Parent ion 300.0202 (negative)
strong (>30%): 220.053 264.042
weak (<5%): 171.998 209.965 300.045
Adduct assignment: [M+Cl]-
Neutral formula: C13H12ClNO3
Exercise: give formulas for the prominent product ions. 264.042 C13H11ClNO3-; 220.053 C12H11ClNO-
From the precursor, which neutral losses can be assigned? ClH (hydrogen chloride) to 264.042
Annotated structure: O=C(O)c1ccc(NC(=O)C2CC=CC2)cc1Cl
Which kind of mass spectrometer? Orbitrap ID-X
Which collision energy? NCE 20
